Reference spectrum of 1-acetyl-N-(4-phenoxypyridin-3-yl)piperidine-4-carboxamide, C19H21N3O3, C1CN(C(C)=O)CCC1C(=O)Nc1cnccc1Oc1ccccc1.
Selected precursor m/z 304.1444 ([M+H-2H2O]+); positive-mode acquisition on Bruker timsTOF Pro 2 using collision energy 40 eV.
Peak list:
strong (>30%): 70.0657 [C4H8N+] 100.0761 [C5H10NO+]
medium (5-30%): 72.0813 [C4H10N+] 115.0542
weak (<5%): 85.0518 [C4H7NO+]
